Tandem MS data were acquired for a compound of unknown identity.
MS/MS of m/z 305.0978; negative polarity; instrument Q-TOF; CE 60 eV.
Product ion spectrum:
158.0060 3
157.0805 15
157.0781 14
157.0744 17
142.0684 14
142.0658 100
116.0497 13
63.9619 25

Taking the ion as [M-H]-, the neutral mass is 305.0978 + 1.0073 = 306.1051 Da.
Within 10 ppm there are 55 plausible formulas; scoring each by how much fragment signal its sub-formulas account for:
C10H13F3N6O2 -0.4 ppm, 88%
C11H17F2N4O2P -2.1 ppm, 88%
C15H18N2O3S +4.1 ppm, 100%
C7H14F4N6O3 -4.2 ppm, 86%
C9H19N6O2PS +7.5 ppm, 98%
Coverage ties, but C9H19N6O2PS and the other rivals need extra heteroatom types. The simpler C15H18N2O3S is right (+4.1 ppm; RDBE 8).
Diagnostic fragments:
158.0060 C9H4NS-, loss of C6H13NO3
142.0658 C10H8N-, loss of C5H9NO3S
63.9619 O2S-, loss of C15H17N2O
Which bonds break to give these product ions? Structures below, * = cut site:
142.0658 *c1c(C)ccc2ncccc12
The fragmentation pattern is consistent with Cc1ccc2ncccc2c1S(=O)(=O)NCC(O)C1CC1, formula C15H18N2O3S.
